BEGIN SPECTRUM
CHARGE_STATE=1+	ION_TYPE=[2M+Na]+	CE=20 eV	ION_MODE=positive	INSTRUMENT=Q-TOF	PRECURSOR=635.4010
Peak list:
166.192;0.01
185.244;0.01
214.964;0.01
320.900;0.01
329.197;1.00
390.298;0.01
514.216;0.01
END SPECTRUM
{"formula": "C16H26N4O2"}
